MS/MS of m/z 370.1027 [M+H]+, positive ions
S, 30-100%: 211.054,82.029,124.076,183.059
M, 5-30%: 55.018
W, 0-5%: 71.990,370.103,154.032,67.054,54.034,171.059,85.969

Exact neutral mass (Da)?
369.0959
Empirical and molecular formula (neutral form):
C16H17F2N3O3S
Note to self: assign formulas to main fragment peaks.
211.054 C9H11N2O2S+; 183.059 C8H11N2OS+; 124.076 C7H10NO+
Compound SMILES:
n1c(CCC)cc(=O)[nH]c1SCC(=O)Nc1ccc(OC(F)F)cc1
Q: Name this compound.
MMP-9-IN-1
Instrument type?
Orbitrap ID-X, MSn scans merged into one pseudo-MS2
Which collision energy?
stepped or merged NCE 20/30/40/60
